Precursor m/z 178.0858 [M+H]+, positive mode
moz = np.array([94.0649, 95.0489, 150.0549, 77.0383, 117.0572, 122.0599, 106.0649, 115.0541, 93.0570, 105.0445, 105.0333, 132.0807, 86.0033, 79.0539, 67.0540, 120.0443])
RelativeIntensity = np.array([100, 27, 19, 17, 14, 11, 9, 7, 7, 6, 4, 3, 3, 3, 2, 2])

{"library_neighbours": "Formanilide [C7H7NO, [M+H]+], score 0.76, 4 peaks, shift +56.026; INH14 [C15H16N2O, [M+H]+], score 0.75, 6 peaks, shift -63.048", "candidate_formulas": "C5H12ClN5 (+2.3 ppm), C10H11NO2 (-2.6 ppm)", "formula": "C10H11NO2", "precursor_ion": "C10H12NO2+", "neutral_losses": "C2H4 (ethylene) to 150.0549", "smiles": "O=C(O)c1cccc2c1CCCN2", "name": "1,2,3,4-tetrahydroquinoline-5-carboxylic acid", "instrument": "Orbitrap ID-X", "collision_energy": "NCE 60%"}
